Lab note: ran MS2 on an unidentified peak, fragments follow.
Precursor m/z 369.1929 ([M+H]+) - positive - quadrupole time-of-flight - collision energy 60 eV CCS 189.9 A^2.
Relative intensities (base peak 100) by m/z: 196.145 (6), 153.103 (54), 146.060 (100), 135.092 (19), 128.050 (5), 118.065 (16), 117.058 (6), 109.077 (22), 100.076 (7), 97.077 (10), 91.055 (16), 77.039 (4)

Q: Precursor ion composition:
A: C20H25N4O3+
Q: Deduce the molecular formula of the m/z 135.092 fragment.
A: C8H11N2+
Q: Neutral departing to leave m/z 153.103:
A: C12H12N2O2
Q: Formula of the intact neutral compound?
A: C20H24N4O3
Q: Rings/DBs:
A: 11
Q: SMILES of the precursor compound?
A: Cc1cc(C)n(CC2CN(C(=O)Cc3ccc4c(c3)NC(=O)C4)CCO2)n1
